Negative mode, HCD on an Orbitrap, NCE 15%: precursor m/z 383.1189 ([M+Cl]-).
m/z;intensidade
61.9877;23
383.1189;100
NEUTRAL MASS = 348.1508
CANDIDATE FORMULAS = C15H28ClF3OS (-1.9 ppm), C17H26ClFO4 (-2.5 ppm), C15H26Cl2N4O (+3.3 ppm), C18H24N2O3S (-3.6 ppm), C14H26ClN4O2P (+3.8 ppm); 33 CHNOPSFCl formulas within 5 ppm
FORMULA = C18H24N2O3S
SMILES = CCOc1ccccc1NC(=O)NCCC(CCO)c1cccs1
